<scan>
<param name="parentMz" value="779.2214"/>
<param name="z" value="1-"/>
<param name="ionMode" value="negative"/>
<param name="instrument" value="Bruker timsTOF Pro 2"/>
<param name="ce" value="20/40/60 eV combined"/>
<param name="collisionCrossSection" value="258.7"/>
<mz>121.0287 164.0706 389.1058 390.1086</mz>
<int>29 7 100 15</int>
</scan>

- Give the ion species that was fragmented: [2M-H]-
- Identify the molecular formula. C20H20ClFN2O3
- What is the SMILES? O=C(NCC1(c2ccc(F)cc2Cl)CC1)N1CCOc2cc(O)ccc2C1
